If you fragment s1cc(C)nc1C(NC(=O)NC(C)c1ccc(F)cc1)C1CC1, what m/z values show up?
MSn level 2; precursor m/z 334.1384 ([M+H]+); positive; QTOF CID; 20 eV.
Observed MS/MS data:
peak(123.0609, 3) (C8H8F+)
peak(150.0376, 2) (C8H8NS+)
peak(152.0535, 100)
peak(154.0500, 5)
peak(169.0799, 8) (C8H13N2S+)
peak(195.0591, 9) (C9H11N2OS+)
peak(334.1390, 2) (C17H21FN3OS+)
CCS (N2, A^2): 175.6
